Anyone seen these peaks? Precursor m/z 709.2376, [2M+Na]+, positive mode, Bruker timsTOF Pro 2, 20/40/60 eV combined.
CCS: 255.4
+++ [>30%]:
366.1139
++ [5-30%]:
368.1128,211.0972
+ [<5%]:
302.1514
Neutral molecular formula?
C19H21NO3S
Which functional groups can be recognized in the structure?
amide; sulfone; benzene ring
What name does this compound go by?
2-methyl-N-[3-(phenylmethanesulfonylmethyl)phenyl]cyclopropane-1-carboxamide
Enter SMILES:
c1ccccc1CS(=O)(=O)Cc1cccc(NC(=O)C2CC2C)c1
